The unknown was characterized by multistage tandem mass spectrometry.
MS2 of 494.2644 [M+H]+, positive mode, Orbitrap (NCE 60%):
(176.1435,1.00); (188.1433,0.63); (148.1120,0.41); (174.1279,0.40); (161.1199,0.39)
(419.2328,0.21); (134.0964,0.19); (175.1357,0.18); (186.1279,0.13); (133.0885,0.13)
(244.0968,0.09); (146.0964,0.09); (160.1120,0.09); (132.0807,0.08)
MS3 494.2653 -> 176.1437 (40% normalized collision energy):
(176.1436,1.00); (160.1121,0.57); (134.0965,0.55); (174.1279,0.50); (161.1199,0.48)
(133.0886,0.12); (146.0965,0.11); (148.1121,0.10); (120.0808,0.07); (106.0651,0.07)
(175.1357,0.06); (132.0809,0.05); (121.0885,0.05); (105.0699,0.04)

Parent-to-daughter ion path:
C28H36N3O5+ -(C16H18N2O5)-> C12H18N+
- Formula: C28H35N3O5
- Compound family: Organoheterocyclic compounds > Azaspirodecane derivatives
- Assigned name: Paraherquamide
- SMILES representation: CN1C(=O)C23CC4C1(CN2CCC3(C)O)CC1(C(=O)Nc2c1ccc1c2OC=CC(C)(C)O1)C4(C)C
